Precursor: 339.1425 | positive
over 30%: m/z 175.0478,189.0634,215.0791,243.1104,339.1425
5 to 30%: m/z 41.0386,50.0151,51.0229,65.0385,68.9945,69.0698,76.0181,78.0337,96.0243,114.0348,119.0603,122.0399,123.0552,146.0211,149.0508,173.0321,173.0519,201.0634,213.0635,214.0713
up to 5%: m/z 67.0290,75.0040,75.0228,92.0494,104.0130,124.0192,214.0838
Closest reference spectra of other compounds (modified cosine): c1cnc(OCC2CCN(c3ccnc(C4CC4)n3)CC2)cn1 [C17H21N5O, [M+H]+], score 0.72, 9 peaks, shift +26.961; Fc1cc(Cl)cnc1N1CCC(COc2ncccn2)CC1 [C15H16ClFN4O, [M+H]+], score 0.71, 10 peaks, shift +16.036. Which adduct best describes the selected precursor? [M+H]+. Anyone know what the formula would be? C16H17F3N4O. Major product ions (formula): 243.1104 C12H14F3N2+; 215.0791 C10H10F3N2+; 201.0634 C9H8F3N2+; 189.0634 C8H8F3N2+; 175.0478 C7H6F3N2+; 173.0321 C7H4F3N2+; 149.0508 C8H6FN2+; 51.0229 C4H3+. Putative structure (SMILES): FC(F)(F)c1cc(N2CCC(COc3cnccn3)CC2)ccn1. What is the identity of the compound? 2-({1-[2-(trifluoromethyl)pyridin-4-yl]piperidin-4-yl}methoxy)pyrazine. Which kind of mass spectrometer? Orbitrap ID-X, MSn scans merged into one pseudo-MS2. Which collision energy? NCE 20/40/45/60 merged.
